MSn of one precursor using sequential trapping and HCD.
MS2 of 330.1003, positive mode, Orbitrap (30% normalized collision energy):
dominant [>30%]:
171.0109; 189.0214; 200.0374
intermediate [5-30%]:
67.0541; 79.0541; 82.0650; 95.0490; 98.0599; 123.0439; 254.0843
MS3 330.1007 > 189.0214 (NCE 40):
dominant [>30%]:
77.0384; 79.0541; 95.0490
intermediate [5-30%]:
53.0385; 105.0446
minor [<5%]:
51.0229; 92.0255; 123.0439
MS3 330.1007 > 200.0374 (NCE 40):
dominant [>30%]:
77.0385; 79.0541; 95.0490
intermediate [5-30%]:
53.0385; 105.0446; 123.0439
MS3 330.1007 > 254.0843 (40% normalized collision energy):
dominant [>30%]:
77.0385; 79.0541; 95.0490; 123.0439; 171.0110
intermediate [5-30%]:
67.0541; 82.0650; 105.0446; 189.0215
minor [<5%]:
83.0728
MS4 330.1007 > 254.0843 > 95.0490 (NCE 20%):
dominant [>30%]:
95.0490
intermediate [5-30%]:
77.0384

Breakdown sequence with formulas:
C14H20NO6S+ -(C7H11NO2)-> C7H9O4S+
C14H20NO6S+ -(C6H10O3)-> C8H10NO3S+
C14H20NO6S+ -(C2H4O3)-> C12H16NO3S+ -(C6H9NO2S)-> C6H7O+
Q: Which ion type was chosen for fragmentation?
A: [M+H]+
Q: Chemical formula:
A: C14H19NO6S
Q: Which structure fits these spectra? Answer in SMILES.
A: COc1ccccc1S(=O)(=O)N1CCC(OCC(=O)O)CC1
